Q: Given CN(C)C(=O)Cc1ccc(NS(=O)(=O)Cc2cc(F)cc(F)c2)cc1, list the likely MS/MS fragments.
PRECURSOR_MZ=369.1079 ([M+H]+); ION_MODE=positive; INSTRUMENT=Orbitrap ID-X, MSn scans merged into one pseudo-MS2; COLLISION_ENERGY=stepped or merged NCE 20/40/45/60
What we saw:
369.1073 100 C17H19F2N2O3S+
232.0933 62
178.1101 51 C10H14N2O+
127.0353 61 C7H5F2+
107.0290 10 C7H4F+
106.0650 50 C7H8N+
101.0196 13
79.0542 7 C6H7+
72.0443 45 C3H6NO+
58.0288 13 C2H4NO+
57.0134 10
46.0651 11 C2H8N+
